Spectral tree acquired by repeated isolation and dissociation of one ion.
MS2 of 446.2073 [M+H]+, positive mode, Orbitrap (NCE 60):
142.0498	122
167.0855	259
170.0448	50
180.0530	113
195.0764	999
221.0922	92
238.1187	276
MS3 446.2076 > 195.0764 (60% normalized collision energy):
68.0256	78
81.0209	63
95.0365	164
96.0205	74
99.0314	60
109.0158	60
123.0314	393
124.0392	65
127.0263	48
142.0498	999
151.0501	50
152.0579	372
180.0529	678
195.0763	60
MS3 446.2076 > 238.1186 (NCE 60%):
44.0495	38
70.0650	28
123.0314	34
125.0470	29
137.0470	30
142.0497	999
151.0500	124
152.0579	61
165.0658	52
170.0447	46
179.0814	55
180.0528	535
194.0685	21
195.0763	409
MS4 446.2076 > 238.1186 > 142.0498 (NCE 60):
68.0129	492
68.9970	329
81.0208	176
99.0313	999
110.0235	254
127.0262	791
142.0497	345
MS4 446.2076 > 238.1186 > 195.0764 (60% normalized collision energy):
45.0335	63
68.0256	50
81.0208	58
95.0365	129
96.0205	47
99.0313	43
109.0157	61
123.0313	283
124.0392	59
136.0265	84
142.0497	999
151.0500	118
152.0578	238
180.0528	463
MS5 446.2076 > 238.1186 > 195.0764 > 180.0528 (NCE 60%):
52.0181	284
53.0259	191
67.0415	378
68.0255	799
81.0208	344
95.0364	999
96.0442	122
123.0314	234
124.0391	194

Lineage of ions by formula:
C26H28N3O4+ -(C17H17NO)-> C9H11N2O3+
C26H28N3O4+ -(C15H12O)-> C11H16N3O3+ -(C2H5N)-> C9H11N2O3+ -(CH3)-> C8H8N2O3+
{"formula": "C26H27N3O4", "smiles": "COc1cn2c(cc1=O)C(=O)N(CCNC(=O)CC(c1ccccc1)c1ccccc1)CC2"}
